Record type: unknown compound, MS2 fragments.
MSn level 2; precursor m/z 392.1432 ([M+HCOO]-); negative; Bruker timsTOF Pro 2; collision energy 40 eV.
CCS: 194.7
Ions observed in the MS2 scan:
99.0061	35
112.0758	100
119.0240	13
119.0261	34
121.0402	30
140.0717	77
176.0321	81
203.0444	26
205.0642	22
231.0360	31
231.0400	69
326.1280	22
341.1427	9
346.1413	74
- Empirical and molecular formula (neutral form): C15H20F3N3O3
- Any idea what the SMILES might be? O=C(NCc1ccc(OCC(F)(F)F)nc1)NC1CCC(CO)C1
